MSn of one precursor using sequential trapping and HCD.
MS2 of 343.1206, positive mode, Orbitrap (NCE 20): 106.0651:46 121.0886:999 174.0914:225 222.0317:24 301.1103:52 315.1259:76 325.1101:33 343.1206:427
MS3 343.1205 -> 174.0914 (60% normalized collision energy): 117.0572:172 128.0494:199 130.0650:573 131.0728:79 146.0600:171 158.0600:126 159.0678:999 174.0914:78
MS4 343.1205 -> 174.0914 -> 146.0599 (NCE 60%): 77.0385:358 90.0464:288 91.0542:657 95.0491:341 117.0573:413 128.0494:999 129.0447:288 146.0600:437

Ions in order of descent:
C19H20ClN2O2+ -(C8H8ClNO)-> C11H12NO+ -(C2H4)-> C9H8NO+
Adduct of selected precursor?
[M+H]+
Formula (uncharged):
C19H19ClN2O2
Canonical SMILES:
C1C(=O)N(c2ccc(Cl)cc2C)C(=O)C1Nc1ccc(CC)cc1
Proposed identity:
1-(4-chloro-2-methylphenyl)-3-(4-ethylanilino)-2,5-pyrrolidinedione
